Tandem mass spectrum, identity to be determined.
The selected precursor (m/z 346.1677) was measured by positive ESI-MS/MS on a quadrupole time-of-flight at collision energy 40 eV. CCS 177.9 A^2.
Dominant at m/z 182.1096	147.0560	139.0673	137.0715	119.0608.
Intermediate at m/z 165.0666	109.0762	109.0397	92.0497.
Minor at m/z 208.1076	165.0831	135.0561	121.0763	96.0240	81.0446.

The [M+H]+ assignment implies a neutral mass of 346.1677 - 1.0073 = 345.1604 Da.
Mass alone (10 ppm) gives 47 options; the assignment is C17H20FN5O2, error +0.9 ppm, RDBE 10.
Main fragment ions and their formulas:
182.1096 C9H13FN3+, loss of C8H8N2O2
165.0666 C8H9N2O2+, loss of C9H12FN3
139.0673 C7H8FN2+, loss of C10H13N3O2
137.0715 C7H9N2O+, loss of C10H12FN3O
119.0608 C7H7N2+, loss of C10H14FN3O2
109.0762 C6H9N2+, loss of C11H12FN3O2
109.0397 C5H5N2O+, loss of C12H16FN3O
92.0497 C6H6N+, loss of C11H15FN4O2
81.0446 C4H5N2+, loss of C13H16FN3O2
Substructures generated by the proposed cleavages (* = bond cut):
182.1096 *N1CCN(c2ccc(F)cn2)CC1
165.0666 *C(=O)c1c[nH]nc1C1CCOC1
137.0715 *c1c[nH]nc1C1CCOC1
81.0446 *N1CCN(*)CC1
It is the C17H20FN5O2 compound drawn as O=C(c1c[nH]nc1C1CCOC1)N1CCN(c2ccc(F)cn2)CC1.
